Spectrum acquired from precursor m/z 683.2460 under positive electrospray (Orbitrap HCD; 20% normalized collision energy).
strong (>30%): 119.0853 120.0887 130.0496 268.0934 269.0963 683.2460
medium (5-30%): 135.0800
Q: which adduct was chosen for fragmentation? [M+H]+
Neutral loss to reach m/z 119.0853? C26H32N2O8S2
Molecular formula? C35H42N2O8S2
Annotated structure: CCN1C(=CC=CC=CC=CC2=[N+](CCCCCC(=O)O)c3ccc(S(=O)(=O)O)cc3C2(C)C)C(C)(C)c2cc(S(=O)(=O)[O-])ccc21
